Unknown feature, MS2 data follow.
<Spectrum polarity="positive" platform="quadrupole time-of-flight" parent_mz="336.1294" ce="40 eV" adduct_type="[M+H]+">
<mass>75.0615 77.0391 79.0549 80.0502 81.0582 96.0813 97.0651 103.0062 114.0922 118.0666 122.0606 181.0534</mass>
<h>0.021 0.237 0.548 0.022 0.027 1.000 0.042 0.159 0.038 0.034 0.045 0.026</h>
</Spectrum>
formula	C14H20ClF2N3O2
smiles	C1(O)CC(Cn2cc(Cl)cn2)CC1NC(=O)CC(F)(F)CC
